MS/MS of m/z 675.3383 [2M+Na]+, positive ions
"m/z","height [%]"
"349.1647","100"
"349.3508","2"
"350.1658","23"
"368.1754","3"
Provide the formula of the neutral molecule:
C18H22N4O2
Instrument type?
Bruker timsTOF Pro 2
Energy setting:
40 eV
Collision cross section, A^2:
257.6
